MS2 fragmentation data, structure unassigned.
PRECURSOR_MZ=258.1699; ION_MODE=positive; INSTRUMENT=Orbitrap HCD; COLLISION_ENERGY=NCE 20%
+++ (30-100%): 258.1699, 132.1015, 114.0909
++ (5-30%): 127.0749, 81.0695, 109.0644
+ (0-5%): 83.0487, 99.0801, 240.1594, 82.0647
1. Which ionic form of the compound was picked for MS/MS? [M+H]+
2. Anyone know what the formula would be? C13H23NO4
3. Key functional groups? amide, alcohol, methoxy, pyrrolidine
4. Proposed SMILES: COC1CC(CO)N(C(=O)C2CCCOCC2)C1
